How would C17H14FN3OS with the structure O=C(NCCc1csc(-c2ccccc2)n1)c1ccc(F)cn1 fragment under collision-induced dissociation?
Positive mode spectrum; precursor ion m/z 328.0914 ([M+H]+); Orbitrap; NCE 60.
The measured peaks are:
Mz:85.0103, ab:100; Mz:188.0528, ab:24; Mz:44.9791, ab:18; Mz:114.0346, ab:15; Mz:104.0492, ab:8; Mz:142.0296, ab:6;
Mz:176.0527, ab:3
